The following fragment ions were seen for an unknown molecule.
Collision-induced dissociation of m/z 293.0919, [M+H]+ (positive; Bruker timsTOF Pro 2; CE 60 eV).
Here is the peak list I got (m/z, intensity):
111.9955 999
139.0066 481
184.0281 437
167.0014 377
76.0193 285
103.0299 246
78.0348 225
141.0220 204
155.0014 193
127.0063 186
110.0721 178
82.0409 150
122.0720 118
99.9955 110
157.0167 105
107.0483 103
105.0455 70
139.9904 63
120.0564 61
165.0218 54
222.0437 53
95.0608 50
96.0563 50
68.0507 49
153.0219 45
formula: C12H13ClN6O
smiles: c1(Cl)cc(C(N)=O)cnc1N1CCC(c2nnc[nH]2)C1
name: 5-chloro-6-[3-(4H-1,2,4-triazol-3-yl)pyrrolidin-1-yl]pyridine-3-carboxamide
